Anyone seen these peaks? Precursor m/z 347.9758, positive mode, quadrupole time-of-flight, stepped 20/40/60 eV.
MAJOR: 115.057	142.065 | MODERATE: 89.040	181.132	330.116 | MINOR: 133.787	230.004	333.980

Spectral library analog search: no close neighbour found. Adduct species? [M+H]+. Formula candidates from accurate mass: C12H10ClNO5S2 (-1.1 ppm), C13H6ClN5OS2 (-4.9 ppm), C9HF3N5O5P (+5.1 ppm), C8H5F4N3O4S2 (+8.0 ppm); 88 CHNOPSFCl formulas within 10 ppm. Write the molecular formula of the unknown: C12H10ClNO5S2. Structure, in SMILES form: COc1ccc(Cl)c(C(=O)O)c1NS(=O)(=O)c1ccsc1. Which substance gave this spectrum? 6-chloro-3-methoxy-2-(thiophene-3-sulfonamido)benzoic acid.
